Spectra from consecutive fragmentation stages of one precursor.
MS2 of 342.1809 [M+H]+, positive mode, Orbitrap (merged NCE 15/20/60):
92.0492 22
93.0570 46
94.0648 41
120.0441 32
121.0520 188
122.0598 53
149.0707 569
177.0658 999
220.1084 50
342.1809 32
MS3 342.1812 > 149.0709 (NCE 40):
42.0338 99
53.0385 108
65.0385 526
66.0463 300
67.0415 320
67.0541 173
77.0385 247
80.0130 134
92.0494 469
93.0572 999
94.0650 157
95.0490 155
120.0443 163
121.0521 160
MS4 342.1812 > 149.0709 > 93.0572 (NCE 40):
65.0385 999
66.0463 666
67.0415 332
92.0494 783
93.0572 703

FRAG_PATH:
C19H24N3O3+ -(C11H15NO2)-> C8H9N2O+
1. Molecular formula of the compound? C19H23N3O3
2. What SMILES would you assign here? Cc1cc(C)cc(OCCNC(=O)Cn2nc(C3CC3)ccc2=O)c1
